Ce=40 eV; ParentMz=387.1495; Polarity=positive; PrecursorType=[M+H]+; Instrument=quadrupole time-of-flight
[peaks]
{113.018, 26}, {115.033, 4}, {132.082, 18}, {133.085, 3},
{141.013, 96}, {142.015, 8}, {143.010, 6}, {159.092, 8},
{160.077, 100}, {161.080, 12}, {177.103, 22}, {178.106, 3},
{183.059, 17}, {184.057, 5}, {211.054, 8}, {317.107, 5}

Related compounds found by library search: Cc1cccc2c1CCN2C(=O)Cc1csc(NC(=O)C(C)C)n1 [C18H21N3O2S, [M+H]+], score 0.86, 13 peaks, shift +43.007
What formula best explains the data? C19H22N4O3S
Identify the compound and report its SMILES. CC(C)C(=O)Nc1nc(CC(=O)NCCN2C(=O)Cc3ccccc32)cs1
Compound: 2-methyl-N-[4-({[2-(2-oxo-2,3-dihydro-1H-indol-1-yl)ethyl]carbamoyl}methyl)-1,3-thiazol-2-yl]propanamide
